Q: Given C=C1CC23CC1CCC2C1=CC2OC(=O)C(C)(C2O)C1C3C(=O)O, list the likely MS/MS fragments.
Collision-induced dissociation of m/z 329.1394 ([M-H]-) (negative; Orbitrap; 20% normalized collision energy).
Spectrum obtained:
[219.1167,2] "C17H15-";
[221.1326,40] "C17H17-";
[223.1483,100] "C17H19-";
[225.1277,4] "C16H17O-";
[235.1117,2] "C17H15O-";
[237.1275,56] "C17H17O-";
[253.1222,3] "C17H17O2-";
[255.1379,4] "C17H19O2-";
[257.1533,10] "C17H21O2-";
[267.1376,44] "C18H19O2-";
[329.1376,20] "C19H21O5-"
